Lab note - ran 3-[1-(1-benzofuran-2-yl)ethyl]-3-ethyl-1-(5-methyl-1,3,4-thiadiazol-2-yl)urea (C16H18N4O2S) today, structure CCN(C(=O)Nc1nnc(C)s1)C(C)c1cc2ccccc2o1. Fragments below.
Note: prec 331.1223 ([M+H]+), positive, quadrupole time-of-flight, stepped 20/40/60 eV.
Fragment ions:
(75.001, 5)|(91.054, 13) [C7H7+]|(99.001, 3) [C3H3N2S+]|(115.055, 29) [C9H7+]|(116.028, 39) [C3H6N3S+]|(117.070, 33) [C9H9+]|(127.055, 5) [C10H7+]|(142.008, 29) [C4H4N3OS+]|(145.065, 100) [C10H9O+]|(187.065, 7) [C6H11N4OS+]|(260.085, 2)|(331.123, 39) [C16H19N4O2S+]
CCS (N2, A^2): 179.0
